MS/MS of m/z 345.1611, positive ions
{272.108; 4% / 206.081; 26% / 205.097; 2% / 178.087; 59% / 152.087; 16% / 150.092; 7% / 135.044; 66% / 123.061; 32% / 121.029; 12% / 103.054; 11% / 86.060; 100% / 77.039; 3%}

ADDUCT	[M+H]+
NEUTRAL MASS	344.1536
CANDIDATE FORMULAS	C19H21FN2O3 (+0.6 ppm), C20H25O3P (-0.9 ppm), C17H18F2N6 (-6.6 ppm), C11H22F2N4O6 (+9.0 ppm); 62 CHNOPSFCl formulas within 10 ppm
FORMULA	C19H21FN2O3
FRAGMENTS	206.081 C11H12NO3+; 178.087 C10H12NO2+; 135.044 C8H7O2+; 123.061 C8H8F+; 86.060 C4H8NO+
SMILES	N(CCc1cccc(F)c1)C(=O)c1ccccc1OCC(=O)N(C)C
INSTRUMENT	Bruker timsTOF Pro 2
COLLISION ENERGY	40 eV
CCS	181.7
